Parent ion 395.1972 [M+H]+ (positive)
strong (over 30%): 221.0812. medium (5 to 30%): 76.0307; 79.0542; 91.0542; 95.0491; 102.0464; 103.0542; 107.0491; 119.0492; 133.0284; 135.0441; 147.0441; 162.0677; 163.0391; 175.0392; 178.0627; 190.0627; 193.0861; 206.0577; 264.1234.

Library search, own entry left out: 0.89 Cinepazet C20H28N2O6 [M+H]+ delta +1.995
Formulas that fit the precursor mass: C15H28ClFN6O3 (+1.0 ppm), C23H26N2O4 (+1.7 ppm), C15H27F5N2O4 (+2.1 ppm); 42 CHNOPSFCl formulas within 5 ppm
Anyone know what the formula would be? C23H26N2O4
Assign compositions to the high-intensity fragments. 221.0812 C12H13O4+; 190.0627 C11H10O3+; 163.0391 C9H7O3+; 147.0441 C9H7O2+; 91.0542 C7H7+
Are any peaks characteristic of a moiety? 163.0391 = caffeoyl acylium; 147.0441 = coumaroyl acylium; 91.0542 = benzyl/tropylium
Functional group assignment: amide; methoxy; benzene ring; indole
Give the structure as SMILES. COc1cc(C=CC(=O)NCCn2c(C)cc3ccccc32)cc(OC)c1OC
So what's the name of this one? TG4-155
Instrument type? Orbitrap ID-X, MSn scans merged into one pseudo-MS2
Energy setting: merged NCE 15/20/40/60
